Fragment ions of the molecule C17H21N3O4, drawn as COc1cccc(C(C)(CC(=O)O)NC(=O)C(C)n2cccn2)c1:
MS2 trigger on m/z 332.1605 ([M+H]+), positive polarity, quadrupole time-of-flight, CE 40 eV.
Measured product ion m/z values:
[91.055, 28] <C7H7+>
[95.061, 100] <C5H7N2+>
[107.049, 4] <C7H7O+>
[115.054, 6] <C9H7+>
[117.069, 11] <C9H9+>
[119.085, 4] <C9H11+>
[132.056, 6]
[140.082, 19] <C6H10N3O+>
[147.081, 58] <C10H11O+>
[151.075, 24] <C9H11O2+>
Collision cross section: 178.9
